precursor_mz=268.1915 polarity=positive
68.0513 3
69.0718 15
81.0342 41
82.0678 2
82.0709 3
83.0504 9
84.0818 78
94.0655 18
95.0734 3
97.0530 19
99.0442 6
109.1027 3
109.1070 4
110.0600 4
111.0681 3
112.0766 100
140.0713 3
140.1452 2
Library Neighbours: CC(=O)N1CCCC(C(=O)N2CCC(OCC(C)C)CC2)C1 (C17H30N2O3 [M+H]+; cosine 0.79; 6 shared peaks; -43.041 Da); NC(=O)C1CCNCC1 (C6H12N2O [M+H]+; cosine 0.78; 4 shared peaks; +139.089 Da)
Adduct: [M+H]+
Formula: C15H25NO3
Rdbe: 4
Groups: carboxylic acid, amide
Smiles: CC(C1CCCCC1)N(C)C(=O)C1CC(C(=O)O)C1
Name: 3-[(1-cyclohexylethyl)(methyl)carbamoyl]cyclobutane-1-carboxylic acid
Instrument: Bruker timsTOF Pro 2
Collision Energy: 60 eV
Ccs: 166.0
